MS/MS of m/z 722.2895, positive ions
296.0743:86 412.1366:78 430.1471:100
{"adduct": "[M+H]+", "formula": "C41H43N3O7S", "precursor_ion": "C41H44N3O7S+", "fragments": "430.1471 C26H24NO3S+; 412.1366 C26H22NO2S+; 296.0743 C17H14NO2S+", "groups": "amide; alcohol; thioether; benzene ring", "smiles": "C(CCCCC(=O)Nc1ccc(C2OC(CSc3nc(-c4ccccc4)c(-c4ccccc4)o3)CC(c3ccc(CO)cc3)O2)cc1)CC(=O)NO", "name": "Tubacin", "instrument": "Orbitrap ID-X", "collision_energy": "NCE 15"}
